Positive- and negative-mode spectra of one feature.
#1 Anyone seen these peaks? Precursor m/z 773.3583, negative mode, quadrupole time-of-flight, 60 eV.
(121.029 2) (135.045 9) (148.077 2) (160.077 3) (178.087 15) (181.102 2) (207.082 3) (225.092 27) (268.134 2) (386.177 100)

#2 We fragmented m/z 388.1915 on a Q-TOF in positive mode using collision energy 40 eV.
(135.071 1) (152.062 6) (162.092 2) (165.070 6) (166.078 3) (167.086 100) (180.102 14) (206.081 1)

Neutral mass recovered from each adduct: 387.1828 from 773.3583 as [2M-H]-, 387.1842 from 388.1915 as [M+H]+.
Based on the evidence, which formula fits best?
C25H25NO3
Fragment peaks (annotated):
from the [2M-H]- precursor, 386.177 C25H24NO3-; 178.087 C10H12NO2-; 160.077 C10H10NO-; 135.045 C8H7O2-
Chemical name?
1-[2-(3-hydroxyphenyl)morpholin-4-yl]-3,3-diphenylpropan-1-one
Which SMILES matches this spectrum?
C1C(c2cccc(O)c2)OCCN1C(=O)CC(c1ccccc1)c1ccccc1
